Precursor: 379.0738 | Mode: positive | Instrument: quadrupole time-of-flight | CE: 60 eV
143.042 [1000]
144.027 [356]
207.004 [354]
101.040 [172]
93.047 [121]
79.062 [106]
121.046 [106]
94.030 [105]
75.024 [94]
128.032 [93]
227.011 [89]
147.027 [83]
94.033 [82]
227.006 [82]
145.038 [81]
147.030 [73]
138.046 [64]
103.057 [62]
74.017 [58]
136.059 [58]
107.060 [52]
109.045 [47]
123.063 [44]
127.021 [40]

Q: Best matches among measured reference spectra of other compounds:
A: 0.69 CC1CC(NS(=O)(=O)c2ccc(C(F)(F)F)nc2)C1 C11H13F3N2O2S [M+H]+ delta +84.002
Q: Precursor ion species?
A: [M+H]+
Q: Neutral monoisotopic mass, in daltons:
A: 378.0661
Q: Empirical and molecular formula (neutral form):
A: C15H14F4N2O3S
Q: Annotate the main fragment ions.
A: 109.045 C7H6F+; 94.033 C2H8NOS+
Q: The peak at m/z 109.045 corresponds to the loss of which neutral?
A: C8H9F3N2O3S
Q: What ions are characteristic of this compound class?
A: 109.045 = fluorobenzyl
Q: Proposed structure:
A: COCC(NS(=O)(=O)c1ccc(C(F)(F)F)nc1)c1ccc(F)cc1
